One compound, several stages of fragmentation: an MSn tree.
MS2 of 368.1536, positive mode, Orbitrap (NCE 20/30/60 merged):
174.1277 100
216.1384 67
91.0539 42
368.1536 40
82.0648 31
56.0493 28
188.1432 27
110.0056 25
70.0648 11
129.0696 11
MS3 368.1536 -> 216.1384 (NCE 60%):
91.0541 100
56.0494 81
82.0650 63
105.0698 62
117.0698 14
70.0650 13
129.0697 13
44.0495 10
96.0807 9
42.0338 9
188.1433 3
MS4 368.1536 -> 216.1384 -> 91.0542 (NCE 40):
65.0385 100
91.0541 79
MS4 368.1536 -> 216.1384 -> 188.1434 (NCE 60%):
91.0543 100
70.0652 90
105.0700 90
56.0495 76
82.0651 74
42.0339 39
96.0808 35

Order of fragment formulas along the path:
C19H22N5OS+ -(C5H4N4S)-> C14H18NO+ -(C7H11NO)-> C7H7+
C19H22N5OS+ -(C5H4N4S)-> C14H18NO+ -(CO)-> C13H18N+
Question: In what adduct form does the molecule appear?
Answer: [M+H]+
Question: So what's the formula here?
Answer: C19H21N5OS
Question: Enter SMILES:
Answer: O=C(Cn1nnnc1-c1ccsc1)N1CCC(Cc2ccccc2)CC1
